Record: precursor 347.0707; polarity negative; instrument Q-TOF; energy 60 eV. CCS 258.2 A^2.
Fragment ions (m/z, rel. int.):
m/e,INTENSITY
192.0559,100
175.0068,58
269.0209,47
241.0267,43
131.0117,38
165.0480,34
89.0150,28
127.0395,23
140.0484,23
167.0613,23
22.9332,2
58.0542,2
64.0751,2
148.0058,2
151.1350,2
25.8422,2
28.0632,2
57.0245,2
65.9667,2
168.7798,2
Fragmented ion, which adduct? [M-H]-. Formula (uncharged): C19H13ClN4O. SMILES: O=C(Nc1c(-c2ccc(Cl)cc2)nc2ncccn12)c1ccccc1. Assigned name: N-[2-(4-chlorophenyl)imidazo[1,2-a]pyrimidin-3-yl]benzamide.
